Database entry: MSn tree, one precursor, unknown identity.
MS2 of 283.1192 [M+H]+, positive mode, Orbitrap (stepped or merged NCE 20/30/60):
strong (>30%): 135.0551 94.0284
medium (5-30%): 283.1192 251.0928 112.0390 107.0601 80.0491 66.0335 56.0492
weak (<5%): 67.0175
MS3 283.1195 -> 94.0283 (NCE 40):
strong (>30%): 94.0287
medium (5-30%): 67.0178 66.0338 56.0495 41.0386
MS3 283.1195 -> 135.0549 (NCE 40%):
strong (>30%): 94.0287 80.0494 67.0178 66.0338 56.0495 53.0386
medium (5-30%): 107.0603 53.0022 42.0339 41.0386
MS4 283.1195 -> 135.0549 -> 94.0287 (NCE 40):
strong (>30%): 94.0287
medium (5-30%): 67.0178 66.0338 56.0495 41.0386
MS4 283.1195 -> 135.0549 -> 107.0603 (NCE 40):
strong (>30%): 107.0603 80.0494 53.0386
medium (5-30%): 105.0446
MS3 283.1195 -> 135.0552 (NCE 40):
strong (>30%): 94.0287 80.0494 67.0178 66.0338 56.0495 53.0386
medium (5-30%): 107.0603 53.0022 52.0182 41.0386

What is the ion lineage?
C15H15N4O2+ -(C8H8N2O)-> C7H7N2O+ -(C2H3N)-> C5H4NO+
C15H15N4O2+ -(C8H8N2O)-> C7H7N2O+ -(CO)-> C6H7N2+
1. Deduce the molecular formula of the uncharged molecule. C15H14N4O2
2. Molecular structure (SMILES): COc1ccccc1-c1noc(-c2cnc(C)nc2C)n1
